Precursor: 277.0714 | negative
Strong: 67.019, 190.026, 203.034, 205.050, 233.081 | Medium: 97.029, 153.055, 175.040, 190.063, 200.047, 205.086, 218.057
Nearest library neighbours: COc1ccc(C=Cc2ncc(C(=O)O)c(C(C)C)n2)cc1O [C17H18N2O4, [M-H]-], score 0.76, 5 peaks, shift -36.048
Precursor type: [M-H]-
Neutral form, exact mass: 278.0790
Formula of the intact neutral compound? C14H14O6
Which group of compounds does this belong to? Organoheterocyclic compounds > Benzopyrans > 1-benzopyrans
Molecular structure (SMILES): O(C)c1cc(OC)c2c(=O)cc(CCC(=O)O)oc2c1
Instrument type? Orbitrap ID-X
Energy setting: 30% (normalized)
